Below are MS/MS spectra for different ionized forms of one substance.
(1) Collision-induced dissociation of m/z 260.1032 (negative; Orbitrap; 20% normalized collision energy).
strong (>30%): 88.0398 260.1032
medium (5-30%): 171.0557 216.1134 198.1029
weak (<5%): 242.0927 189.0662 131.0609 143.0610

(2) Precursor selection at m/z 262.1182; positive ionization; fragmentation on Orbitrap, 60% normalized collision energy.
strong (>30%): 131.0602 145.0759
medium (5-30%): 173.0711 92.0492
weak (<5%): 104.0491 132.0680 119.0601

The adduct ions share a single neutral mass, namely 261.1105 from 260.1032 as [M-H]-, 261.1109 from 262.1182 as [M+H]+.
Formula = C13H15N3O3
Fragments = from the [M+H]+ precursor, 173.0711 C10H9N2O+; 145.0759 C9H9N2+; 131.0602 C8H7N2+; 92.0492 C6H6N+
Smiles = CC(NC(=O)CCc1nc2ccccc2[nH]1)C(=O)O
